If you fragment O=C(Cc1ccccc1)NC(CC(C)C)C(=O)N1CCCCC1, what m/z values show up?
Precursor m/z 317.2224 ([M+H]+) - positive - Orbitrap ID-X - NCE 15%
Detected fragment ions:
86.096(1.00)
204.139(0.13)
232.134(0.12)
